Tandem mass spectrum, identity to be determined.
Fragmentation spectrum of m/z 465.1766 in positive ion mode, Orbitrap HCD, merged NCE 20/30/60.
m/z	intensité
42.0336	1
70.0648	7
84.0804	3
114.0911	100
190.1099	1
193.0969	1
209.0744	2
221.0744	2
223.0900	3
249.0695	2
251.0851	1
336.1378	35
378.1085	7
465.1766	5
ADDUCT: [M+H]+
FRAGMENTS: 378.1085 C18H18F2N3O2S+, 336.1378 C16H22N3O3S+, 114.0911 C6H12NO+, 70.0648 C4H8N+
NEUTRAL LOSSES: C4H9NO (morpholine) to 378.1085
FORMULA: C22H26F2N4O3S
SMILES: O=C(CSc1nc(=O)n(CCN2CCOCC2)c2c1CCCC2)Nc1ccc(F)c(F)c1
